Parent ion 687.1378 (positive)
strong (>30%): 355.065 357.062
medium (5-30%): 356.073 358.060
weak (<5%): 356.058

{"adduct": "[2M+Na]+", "formula": "C14H15ClF2N2O3", "instrument": "Bruker timsTOF Pro 2", "collision_energy": "20 eV", "ccs": "233.6"}
